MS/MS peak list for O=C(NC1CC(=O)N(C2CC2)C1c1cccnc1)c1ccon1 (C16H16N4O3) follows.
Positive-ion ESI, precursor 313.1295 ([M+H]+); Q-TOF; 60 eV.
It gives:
80.050 27 C5H6N+
91.055 53
92.050 36 C6H6N+
96.008 34 C4H2NO2+
116.050 22 C8H6N+
117.058 100 C8H7N+
118.065 67 C8H8N+
119.061 29 C7H7N2+
131.061 35 C8H7N2+
144.068 26 C9H8N2+
145.077 28 C9H9N2+
159.056 38 C9H7N2O+
